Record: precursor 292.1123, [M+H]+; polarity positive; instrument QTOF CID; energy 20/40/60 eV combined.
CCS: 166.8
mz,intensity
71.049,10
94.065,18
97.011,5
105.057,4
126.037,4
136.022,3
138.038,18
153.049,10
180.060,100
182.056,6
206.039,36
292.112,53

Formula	C14H17N3O2S
Groups	amide; thiazole
Smiles	Cn1cccc1-c1csc(NC(=O)CC2CCCO2)n1
